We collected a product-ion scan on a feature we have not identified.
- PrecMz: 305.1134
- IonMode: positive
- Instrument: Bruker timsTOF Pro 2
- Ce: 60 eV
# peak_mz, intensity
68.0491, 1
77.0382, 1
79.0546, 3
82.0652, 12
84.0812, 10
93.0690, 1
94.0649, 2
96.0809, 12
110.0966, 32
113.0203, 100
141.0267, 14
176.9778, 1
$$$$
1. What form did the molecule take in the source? [M+H]+
2. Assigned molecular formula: C13H18F2N2O2S
3. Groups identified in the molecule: primary amine; sulfonamide; benzene ring; piperidine; aryl fluoride
4. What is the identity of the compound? 1-[1-(3,4-difluorobenzenesulfonyl)piperidin-2-yl]ethan-1-amine
5. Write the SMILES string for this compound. CC(N)C1CCCCN1S(=O)(=O)c1ccc(F)c(F)c1
